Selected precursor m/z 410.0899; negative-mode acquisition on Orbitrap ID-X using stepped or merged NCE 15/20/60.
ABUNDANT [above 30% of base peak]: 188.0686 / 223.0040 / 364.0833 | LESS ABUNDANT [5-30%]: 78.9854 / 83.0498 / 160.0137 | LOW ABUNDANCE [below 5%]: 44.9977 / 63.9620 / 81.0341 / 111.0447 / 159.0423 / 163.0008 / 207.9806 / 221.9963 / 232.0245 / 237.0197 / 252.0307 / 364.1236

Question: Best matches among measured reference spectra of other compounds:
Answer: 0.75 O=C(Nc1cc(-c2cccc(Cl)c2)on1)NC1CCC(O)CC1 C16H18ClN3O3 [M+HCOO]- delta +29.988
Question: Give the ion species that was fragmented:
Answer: [M+HCOO]-
Question: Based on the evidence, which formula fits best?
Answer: C15H18F3NO4S
Question: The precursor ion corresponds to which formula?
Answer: C16H19F3NO6S-
Question: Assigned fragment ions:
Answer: 364.0833 C15H17F3NO4S-, 188.0686 C9H9F3N-, 78.9854 CH3O2S-
Question: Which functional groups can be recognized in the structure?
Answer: amide; sulfone; alcohol; benzene ring; trifluoromethyl
Question: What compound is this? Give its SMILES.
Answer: CS(=O)(=O)c1cc(CNC(=O)C2(O)CCCC2)cc(C(F)(F)F)c1
